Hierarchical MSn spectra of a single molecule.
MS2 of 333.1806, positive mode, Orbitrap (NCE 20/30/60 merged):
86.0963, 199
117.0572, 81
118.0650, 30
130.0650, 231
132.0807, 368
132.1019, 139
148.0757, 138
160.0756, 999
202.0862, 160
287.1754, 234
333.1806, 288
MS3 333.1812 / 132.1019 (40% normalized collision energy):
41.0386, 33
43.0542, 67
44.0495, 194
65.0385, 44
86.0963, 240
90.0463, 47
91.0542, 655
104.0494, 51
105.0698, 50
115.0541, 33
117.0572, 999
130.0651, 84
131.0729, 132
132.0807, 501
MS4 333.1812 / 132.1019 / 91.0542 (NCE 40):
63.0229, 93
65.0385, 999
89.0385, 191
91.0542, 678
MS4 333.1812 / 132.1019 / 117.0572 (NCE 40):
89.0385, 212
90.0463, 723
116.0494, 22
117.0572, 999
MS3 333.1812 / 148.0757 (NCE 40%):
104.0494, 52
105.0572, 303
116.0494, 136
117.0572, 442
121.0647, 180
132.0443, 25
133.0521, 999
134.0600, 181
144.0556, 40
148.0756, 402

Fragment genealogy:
C18H25N2O4+, minus C12H11NO2 gives C6H14NO2+
C18H25N2O4+, minus C9H15NO3 gives C9H10NO+
1. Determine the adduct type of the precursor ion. [M+H]+
2. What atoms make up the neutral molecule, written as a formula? C18H24N2O4
3. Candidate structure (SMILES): C(C(C)C)C(NC(=O)CCn1ccc2cccc(OC)c21)C(=O)O
